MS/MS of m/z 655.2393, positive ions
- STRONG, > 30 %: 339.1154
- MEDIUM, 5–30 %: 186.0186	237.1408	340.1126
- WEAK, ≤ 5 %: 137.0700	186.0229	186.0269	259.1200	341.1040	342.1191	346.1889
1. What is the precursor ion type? [2M+Na]+
2. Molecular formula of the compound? C14H21FN2O3S
3. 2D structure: Cc1cc(F)ccc1CCNC(=O)NC(C)CS(C)(=O)=O
4. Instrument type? Bruker timsTOF Pro 2
5. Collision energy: 60 eV
6. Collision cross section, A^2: 239.0
